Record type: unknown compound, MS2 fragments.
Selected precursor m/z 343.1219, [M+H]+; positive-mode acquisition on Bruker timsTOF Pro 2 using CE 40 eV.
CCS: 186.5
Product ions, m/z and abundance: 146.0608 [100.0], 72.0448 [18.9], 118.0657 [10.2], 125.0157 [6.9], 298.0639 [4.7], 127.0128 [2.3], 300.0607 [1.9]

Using [M+H]+, the arithmetic 343.1219 - 1.0073 gives 342.1146 Da for M.
Q: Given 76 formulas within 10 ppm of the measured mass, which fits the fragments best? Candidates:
C14H16F2N4O4 +1.9 ppm, 99%
C19H19ClN2O2 +3.3 ppm, 97%
C18H19N2O3P +3.8 ppm, 99%
C17H15FN4O3 +5.3 ppm, 99%
Tie-break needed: C19H19ClN2O2 = C14H16F2N4O4 on fragment coverage. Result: C19H19ClN2O2 (+3.3 ppm, RDBE 11).
Diagnostic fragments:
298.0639 C17H13ClNO2+, loss of dimethylamine or ethylamine (C2H7N)
146.0608 C9H8NO+, loss of C10H12ClNO
125.0157 C7H6Cl+, loss of C12H14N2O2; chlorobenzyl
118.0657 C8H8N+, loss of C11H12ClNO2
72.0448 C3H6NO+, loss of C16H14ClNO
Substructures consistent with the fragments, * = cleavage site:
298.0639 *C(=O)c1ccc2c(c1)CCN2C(=O)Cc1ccccc1Cl
125.0157 *Cc1ccccc1Cl
118.0657 *c1ccc2c(c1)CCN2*
72.0448 *C(=O)N(C)C
So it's CN(C)C(=O)c1ccc2c(c1)CCN2C(=O)Cc1ccccc1Cl, which fits C19H19ClN2O2.
